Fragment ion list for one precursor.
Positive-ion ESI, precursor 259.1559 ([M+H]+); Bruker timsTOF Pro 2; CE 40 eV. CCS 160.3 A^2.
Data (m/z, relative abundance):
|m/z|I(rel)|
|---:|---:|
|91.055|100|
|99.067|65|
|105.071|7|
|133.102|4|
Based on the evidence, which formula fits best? C14H18N4O. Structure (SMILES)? CC(C)C(C(=O)Nc1nncn1C)c1ccccc1. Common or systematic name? 3-methyl-N-(4-methyl-4H-1,2,4-triazol-3-yl)-2-phenylbutanamide.
